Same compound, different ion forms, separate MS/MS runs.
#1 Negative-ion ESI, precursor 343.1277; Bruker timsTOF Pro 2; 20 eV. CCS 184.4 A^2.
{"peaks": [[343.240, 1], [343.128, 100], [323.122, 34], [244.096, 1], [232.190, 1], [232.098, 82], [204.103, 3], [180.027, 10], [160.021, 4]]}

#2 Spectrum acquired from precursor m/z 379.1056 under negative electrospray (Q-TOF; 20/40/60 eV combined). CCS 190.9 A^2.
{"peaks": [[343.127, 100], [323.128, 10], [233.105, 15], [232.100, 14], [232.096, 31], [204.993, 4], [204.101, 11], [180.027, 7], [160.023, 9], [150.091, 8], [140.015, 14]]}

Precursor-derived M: 344.1350 from 343.1277 as [M-H]-; 344.1362 from 379.1056 as [M+Cl]-.
Question: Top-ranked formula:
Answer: C16H19F3N2O3
Question: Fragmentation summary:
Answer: from the [M-H]- precursor, 323.122 C16H17F2N2O3-, 232.098 C13H14NO3-, 204.103 C12H14NO2-, 180.027 C6H5F3NO2-, 160.021 C6H4F2NO2-
Question: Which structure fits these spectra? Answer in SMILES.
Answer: CCOCc1cccc(NC(=O)C2CC(=O)N(CC(F)(F)F)C2)c1
